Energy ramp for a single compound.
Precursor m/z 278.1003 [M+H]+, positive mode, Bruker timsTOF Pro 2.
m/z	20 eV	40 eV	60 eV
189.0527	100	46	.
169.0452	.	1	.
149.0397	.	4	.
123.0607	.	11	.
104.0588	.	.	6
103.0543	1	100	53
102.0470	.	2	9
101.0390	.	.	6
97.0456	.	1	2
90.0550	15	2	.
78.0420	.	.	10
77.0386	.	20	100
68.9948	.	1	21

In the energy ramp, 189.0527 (C9H8F3O+) starts as the base peak and 77.0386 (C6H5+) ends as it.
FRAGMENTS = 189.0527 C9H8F3O+, 103.0543 C8H7+, 90.0550 C3H8NO2+, 77.0386 C6H5+, 68.9948 CF3+
FORMULA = C12H14F3NO3
SMILES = COCC(=O)NC(C)c1ccc(OC(F)(F)F)cc1
